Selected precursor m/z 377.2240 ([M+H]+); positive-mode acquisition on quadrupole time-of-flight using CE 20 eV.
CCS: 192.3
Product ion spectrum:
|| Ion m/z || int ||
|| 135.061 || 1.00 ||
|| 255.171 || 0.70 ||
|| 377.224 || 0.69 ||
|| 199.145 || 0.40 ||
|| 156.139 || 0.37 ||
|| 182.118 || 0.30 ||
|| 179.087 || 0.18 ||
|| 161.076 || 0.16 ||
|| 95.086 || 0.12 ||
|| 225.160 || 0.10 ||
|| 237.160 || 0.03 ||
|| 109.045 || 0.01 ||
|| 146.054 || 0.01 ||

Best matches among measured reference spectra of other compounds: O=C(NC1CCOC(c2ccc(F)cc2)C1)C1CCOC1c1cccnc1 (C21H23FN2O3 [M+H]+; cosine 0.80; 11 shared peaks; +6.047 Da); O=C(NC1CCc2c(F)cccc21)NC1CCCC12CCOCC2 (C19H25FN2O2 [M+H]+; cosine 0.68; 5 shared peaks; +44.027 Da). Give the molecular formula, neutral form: C21H29FN2O3. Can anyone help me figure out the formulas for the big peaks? 255.171 C13H23N2O3+; 199.145 C10H19N2O2+; 135.061 C9H8F+. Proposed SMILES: O=C(NC1CCOC(c2ccc(F)cc2)C1)N1CCOCC2(CCCC2)C1.
